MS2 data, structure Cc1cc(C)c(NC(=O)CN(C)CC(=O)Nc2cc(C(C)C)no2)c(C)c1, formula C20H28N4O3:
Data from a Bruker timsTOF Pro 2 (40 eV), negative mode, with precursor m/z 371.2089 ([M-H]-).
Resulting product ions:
217.134|0.073 <C13H17N2O->; 205.135|0.039 <C12H17N2O->; 199.125|0.050 <C13H15N2->;
174.092|0.084 <C11H12NO->; 172.077|0.093 <C11H10NO->; 144.082|0.073 <C10H10N->;
134.098|0.210 <C9H12N->; 125.072|1.000 <C6H9N2O->
CCS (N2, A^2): 198.2
